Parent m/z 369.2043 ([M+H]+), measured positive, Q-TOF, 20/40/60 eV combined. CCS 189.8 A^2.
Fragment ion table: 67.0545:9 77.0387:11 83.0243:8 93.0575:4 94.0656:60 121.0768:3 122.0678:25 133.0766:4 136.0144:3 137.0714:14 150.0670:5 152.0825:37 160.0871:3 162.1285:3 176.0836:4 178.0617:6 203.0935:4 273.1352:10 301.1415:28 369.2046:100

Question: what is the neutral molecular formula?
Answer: C19H24N6O2
Question: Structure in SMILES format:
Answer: c1(-c2coc(CCC)n2)noc(C2CCc3nnn(C4CCCC4)c3C2)n1
